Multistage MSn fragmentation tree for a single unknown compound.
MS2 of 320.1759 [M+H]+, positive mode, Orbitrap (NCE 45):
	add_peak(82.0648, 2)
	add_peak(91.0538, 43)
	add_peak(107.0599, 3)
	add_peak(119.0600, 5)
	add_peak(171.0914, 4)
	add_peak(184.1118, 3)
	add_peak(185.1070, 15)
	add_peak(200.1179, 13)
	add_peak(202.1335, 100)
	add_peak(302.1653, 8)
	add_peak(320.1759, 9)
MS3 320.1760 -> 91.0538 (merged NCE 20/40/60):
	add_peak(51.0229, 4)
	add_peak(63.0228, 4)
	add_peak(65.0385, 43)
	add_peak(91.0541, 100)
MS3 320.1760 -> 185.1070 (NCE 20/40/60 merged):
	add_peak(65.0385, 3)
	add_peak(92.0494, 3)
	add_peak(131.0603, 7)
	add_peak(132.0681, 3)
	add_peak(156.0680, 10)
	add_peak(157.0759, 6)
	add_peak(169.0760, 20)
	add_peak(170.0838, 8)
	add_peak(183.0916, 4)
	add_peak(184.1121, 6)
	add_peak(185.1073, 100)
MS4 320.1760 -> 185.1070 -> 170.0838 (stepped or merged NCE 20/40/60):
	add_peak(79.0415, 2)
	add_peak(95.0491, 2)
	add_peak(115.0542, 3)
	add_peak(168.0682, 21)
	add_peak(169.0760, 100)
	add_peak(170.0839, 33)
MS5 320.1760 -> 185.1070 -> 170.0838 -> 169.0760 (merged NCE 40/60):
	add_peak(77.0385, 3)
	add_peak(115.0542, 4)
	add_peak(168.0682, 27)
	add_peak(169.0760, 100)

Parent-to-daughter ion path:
C20H22N3O+ -(C13H15N3O)-> C7H7+
C20H22N3O+ -(C8H9NO)-> C12H13N2+ -(CH3)-> C11H10N2+ -(H)-> C11H9N2+
{"formula": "C20H21N3O", "smiles": "C1CC(c2nc3ccccc3[nH]2)CCN1C(=O)Cc1ccccc1"}
